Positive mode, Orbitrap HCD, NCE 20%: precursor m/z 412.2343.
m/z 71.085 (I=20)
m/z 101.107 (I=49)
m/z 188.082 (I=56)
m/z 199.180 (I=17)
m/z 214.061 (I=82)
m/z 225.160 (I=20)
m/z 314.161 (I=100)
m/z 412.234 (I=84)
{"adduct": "[M+H]+", "neutral_mass": "411.2270", "formula": "C22H29N5O3", "fragments": "314.161 C16H20N5O2+, 214.061 C11H8N3O2+, 188.082 C10H10N3O+", "smiles": "CCC(CC)C(=O)N1CCC(NC(=O)Nc2ccc(Oc3cccnc3)nc2)CC1"}
